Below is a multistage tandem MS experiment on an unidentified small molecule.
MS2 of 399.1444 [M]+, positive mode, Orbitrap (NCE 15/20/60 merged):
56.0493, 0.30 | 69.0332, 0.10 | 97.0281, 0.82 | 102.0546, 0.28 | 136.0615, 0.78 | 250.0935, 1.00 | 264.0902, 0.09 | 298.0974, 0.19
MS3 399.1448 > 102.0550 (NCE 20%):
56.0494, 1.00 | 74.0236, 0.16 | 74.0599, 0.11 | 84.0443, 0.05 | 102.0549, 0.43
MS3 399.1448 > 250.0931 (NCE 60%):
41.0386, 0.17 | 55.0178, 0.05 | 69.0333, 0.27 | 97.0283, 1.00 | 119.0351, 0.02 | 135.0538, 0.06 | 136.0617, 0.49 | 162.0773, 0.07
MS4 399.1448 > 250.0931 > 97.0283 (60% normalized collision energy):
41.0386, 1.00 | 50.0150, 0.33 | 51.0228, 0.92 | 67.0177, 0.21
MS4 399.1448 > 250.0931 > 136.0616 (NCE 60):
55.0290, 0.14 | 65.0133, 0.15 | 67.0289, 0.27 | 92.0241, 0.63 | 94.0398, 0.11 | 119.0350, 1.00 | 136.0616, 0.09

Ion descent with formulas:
C15H23N6O5S+ -(C11H15N5O3S)-> C4H8NO2+
C15H23N6O5S+ -(C5H11NO2S)-> C10H12N5O3+ -(C5H7N5O)-> C5H5O2+
C15H23N6O5S+ -(C5H11NO2S)-> C10H12N5O3+ -(C5H6O3)-> C5H6N5+
Question: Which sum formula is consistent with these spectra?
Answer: C15H23N6O5S+
Question: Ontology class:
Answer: 5-deoxyribonucleosides / 5-deoxy-5-thionucleosides
Question: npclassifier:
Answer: Carbohydrates; Nucleosides
Question: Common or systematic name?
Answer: S-adenosyl-L-methionine
Question: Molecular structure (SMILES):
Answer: C[S+](CCC(N)C(=O)O)CC1OC(n2cnc3c(N)ncnc32)C(O)C1O
Question: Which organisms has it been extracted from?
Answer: Homo sapiens, Arabidopsis thaliana
